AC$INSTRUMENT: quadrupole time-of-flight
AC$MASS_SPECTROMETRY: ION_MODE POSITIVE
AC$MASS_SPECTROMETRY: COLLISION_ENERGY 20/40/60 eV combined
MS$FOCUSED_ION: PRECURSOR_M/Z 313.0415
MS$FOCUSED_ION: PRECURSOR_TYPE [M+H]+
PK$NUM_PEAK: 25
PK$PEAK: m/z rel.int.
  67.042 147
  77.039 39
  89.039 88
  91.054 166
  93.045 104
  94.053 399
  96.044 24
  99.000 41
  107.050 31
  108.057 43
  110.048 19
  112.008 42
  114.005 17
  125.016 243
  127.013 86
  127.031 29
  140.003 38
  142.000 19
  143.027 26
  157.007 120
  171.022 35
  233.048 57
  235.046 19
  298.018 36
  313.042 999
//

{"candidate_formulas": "C12H5FN8S (+0.1 ppm), C13H13ClN2O3S (+2.2 ppm), C9H6F2N8OS (-3.6 ppm), C8H14Cl2N6OS (+4.9 ppm), C13H10ClFN2O4 (+9.3 ppm); 91 CHNOPSFCl formulas within 10 ppm", "formula": "C13H13ClN2O3S", "precursor_ion": "C13H14ClN2O3S+", "fragments": "157.007 C5H5N2O2S+; 125.016 C7H6Cl+; 94.053 C5H6N2+; 93.045 C5H5N2+; 91.054 C7H7+", "smiles": "COc1cc(C)c(Cl)cc1S(=O)(=O)Nc1ccncc1"}
